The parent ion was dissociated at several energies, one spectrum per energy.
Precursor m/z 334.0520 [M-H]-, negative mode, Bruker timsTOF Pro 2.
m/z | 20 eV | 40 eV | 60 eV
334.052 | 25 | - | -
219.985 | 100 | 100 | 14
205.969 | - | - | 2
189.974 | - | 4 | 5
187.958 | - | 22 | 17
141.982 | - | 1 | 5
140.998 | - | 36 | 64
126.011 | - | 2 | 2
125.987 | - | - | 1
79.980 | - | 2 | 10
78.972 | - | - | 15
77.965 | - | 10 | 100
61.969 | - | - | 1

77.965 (NO2S-) becomes the base peak at high energy, while 219.985 (C7H7ClNO3S-) holds that role at low energy.
Suggest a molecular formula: C13H18ClNO5S
Enter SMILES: C(CNS(=O)(=O)c1ccc(Cl)cc1OC)(C(=O)O)C(C)C
